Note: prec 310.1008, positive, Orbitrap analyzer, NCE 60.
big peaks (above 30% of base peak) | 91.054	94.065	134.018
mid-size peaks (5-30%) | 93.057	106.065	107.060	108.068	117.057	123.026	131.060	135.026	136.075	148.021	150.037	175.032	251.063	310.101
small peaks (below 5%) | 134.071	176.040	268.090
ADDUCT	[M+H]+
FORMULA	C17H15N3OS
SMILES	CC(=O)Nc1ccc(Nc2nc(-c3ccccc3)cs2)cc1
